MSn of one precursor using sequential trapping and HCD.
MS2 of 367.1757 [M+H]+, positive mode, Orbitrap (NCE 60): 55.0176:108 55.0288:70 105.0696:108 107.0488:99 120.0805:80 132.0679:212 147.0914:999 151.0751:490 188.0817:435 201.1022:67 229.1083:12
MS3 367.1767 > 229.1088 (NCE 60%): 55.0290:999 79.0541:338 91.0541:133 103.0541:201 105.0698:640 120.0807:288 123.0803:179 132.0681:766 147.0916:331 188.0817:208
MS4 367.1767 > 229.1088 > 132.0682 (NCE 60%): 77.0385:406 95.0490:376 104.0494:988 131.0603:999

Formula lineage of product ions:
C20H23N4O3+ -(C8H10O2)-> C12H13N4O+
FORMULA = C20H22N4O3
SMILES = COc1ccc(Cc2n[nH]c(Nc3cc(C)cc(C)c3)nc2=O)cc1OC
